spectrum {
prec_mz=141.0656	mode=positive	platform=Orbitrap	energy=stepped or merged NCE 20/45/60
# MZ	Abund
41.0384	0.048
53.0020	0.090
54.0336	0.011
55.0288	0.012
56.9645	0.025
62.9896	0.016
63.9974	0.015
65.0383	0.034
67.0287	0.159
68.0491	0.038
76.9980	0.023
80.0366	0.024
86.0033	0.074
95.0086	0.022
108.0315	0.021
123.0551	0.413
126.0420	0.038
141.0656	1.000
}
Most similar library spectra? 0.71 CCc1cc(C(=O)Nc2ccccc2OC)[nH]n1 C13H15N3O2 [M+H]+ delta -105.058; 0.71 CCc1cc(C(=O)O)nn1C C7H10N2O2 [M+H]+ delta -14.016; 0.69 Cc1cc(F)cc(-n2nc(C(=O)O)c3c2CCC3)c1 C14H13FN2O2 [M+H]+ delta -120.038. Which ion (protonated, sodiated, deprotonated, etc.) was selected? [M+H]+. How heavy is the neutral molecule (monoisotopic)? 140.0586. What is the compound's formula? C6H8N2O2. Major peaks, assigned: 126.0420 C5H6N2O2+; 123.0551 C6H7N2O+; 67.0287 C3H3N2+. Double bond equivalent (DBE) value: 4. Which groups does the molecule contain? carboxylic acid, pyrazole. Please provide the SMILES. CCc1cc(C(=O)O)n[nH]1.
